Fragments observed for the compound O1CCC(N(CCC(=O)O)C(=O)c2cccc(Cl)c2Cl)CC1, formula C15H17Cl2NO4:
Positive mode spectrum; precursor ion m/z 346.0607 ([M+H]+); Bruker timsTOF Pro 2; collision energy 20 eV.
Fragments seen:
dominant (over 30%) at m/z 172.9567 [C7H3Cl2O+], 243.9933 [C10H8Cl2NO2+], 262.0036 [C10H10Cl2NO3+], 328.0509 [C15H16Cl2NO3+].
intermediate (5 to 30%) at m/z 83.0503 [C5H7O+], 114.0919 [C6H12NO+], 201.9824 [C8H6Cl2NO+], 203.9988 [C8H8Cl2NO+], 286.0401 [C13H14Cl2NO2+], 346.0621 [C15H18Cl2NO4+].
minor (up to 5%) at m/z 85.0660 [C5H9O+].
Ion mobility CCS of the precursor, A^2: 171.6
